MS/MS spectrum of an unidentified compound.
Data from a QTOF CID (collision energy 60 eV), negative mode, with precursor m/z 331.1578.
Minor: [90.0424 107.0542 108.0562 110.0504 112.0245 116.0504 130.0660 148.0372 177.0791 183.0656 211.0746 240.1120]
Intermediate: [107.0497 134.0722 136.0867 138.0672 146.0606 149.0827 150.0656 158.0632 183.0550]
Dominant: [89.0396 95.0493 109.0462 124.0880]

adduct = [M-H]-
formula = C17H21FN4O2
smiles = CCCc1n[nH]c(C2CN(C(=O)c3cc(C)ccc3F)CCO2)n1
